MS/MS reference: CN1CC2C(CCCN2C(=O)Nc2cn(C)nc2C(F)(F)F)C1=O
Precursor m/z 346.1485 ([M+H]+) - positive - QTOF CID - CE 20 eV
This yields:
strong, > 30 %: m/z 181.098	326.143	346.149
medium, 5–30 %: m/z 306.137	153.103	286.131	258.136	155.120
weak, ≤ 5 %: m/z 124.076
Ion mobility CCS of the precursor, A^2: 205.6
